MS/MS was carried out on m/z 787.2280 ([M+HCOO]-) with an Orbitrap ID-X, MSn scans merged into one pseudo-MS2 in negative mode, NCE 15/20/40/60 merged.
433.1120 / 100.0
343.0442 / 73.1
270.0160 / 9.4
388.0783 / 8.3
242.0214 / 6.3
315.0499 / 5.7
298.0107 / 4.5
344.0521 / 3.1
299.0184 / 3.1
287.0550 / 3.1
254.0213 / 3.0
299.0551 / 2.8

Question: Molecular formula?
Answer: C33H42O19
Question: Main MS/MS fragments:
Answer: 433.1120 C21H21O10-, 388.0783 C19H16O9-, 343.0442 C17H11O8-, 270.0160 C14H6O6-, 242.0214 C13H6O5-
Question: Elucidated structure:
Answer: CC1OC(OCC2OC(Oc3c(-c4ccc(OCCO)c(OCCO)c4)oc4cc(OCCO)cc(O)c4c3=O)C(O)C(O)C2O)C(O)C(O)C1O
Question: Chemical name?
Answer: Troxerutin
